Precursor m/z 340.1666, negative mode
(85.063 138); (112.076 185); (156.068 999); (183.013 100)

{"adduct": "[M-H]-", "formula": "C19H23N3O3", "fragments": "156.068 C7H10NO3-, 112.076 C6H10NO-", "rdbe": "10", "smiles": "O=C(O)CC1CN(Cc2cc(-c3ccccc3)n[nH]2)C2(CCC2)CO1", "instrument": "Bruker timsTOF Pro 2", "collision_energy": "60 eV", "ccs": "209.4"}
